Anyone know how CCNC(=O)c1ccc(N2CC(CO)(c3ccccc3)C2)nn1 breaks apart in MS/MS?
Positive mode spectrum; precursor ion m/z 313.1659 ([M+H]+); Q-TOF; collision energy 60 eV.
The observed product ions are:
TALL: 91.0542 [C7H7+]
MEDIUM: 129.0696 [C10H9+]	128.0620 [C10H8+]	127.0543 [C10H7+]	117.0702 [C9H9+]	115.0542 [C9H7+]	108.0555 [C5H6N3+]	79.0288 [C4H3N2+]
Ion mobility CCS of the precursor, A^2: 180.4
